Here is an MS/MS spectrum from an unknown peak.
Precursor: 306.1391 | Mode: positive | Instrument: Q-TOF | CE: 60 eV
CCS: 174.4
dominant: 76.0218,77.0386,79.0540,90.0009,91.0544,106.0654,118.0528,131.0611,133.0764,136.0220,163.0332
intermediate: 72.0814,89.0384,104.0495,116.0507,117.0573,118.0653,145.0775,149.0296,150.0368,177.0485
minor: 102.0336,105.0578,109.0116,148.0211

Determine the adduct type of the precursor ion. [M+H]+
Suggest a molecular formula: C14H19N5OS
Identify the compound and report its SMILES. c1(-n2nnnc2SCC(=O)NC(C)CC)ccc(C)cc1
